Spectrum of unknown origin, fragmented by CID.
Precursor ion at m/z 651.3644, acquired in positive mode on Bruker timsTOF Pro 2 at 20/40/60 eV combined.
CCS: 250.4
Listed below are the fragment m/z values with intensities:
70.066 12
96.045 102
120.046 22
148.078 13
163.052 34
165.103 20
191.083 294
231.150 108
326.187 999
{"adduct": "[2M+H]+", "neutral_mass": "325.1790", "formula": "C19H23N3O2", "rdbe": "10", "groups": "urea; benzene ring; pyridine; pyrrolidine", "smiles": "CCCc1ccccc1NC(=O)N1CCC(Oc2cccnc2)C1"}
